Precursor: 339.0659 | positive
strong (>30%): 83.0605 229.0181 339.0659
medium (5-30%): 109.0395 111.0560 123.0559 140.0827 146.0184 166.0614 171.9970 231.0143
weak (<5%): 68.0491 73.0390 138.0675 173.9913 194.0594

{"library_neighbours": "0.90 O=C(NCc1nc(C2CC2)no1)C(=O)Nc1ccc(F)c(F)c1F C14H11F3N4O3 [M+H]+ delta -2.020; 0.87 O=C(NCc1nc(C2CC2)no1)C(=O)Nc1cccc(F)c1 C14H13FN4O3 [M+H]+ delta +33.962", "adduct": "[M+H]+", "neutral_mass": "338.0582", "candidate_formulas": "C13H4F2N10 (-0.7 ppm), C14H12ClFN4O3 (+1.3 ppm), C9H15ClF4N4OS (-1.5 ppm), C13H15N4O3PS (-4.8 ppm), C8H12F5N4O3P (+5.6 ppm); 121 CHNOPSFCl formulas within 10 ppm", "formula": "C14H12ClFN4O3", "fragments": "229.0181 C9H7ClFN2O2+, 171.9970 C7H4ClFNO+, 166.0614 C7H8N3O2+, 146.0184 C6H6ClFN+, 109.0395 C5H5N2O+, 83.0605 C4H7N2+", "smiles": "O=C(NCc1nc(C2CC2)no1)C(=O)Nc1ccc(Cl)cc1F", "name": "N'-(4-chloro-2-fluorophenyl)-N-[(3-cyclopropyl-1,2,4-oxadiazol-5-yl)methyl]ethanediamide", "instrument": "Bruker timsTOF Pro 2", "collision_energy": "20 eV", "ccs": "181.8"}
